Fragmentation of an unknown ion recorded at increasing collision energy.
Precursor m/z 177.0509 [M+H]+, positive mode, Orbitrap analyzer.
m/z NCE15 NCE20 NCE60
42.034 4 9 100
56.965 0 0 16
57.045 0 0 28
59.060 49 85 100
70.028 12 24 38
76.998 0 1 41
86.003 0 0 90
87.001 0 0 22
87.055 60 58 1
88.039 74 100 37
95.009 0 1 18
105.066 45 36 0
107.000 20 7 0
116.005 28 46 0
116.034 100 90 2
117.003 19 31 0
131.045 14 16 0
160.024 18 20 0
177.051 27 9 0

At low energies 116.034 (C4H6NO3+) dominates the spectrum; 59.060 (C2H7N2+) does so at high energies.
Fragments: 160.024 C5H6NO5+; 131.045 C4H7N2O3+; 116.034 C4H6NO3+; 107.000 C5HNO2+; 105.066 C3H9N2O2+; 88.039 C3H6NO2+; 87.055 C3H7N2O+; 70.028 C3H4NO+
Formula: C5H8N2O5
Class: Carboxylic acids and derivatives / Amino acids, peptides, and analogues
Np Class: Amino acids and Peptides; Small peptides; Aminoacids
Smiles: NC(CNC(=O)C(=O)O)C(=O)O
Name: Dencichin
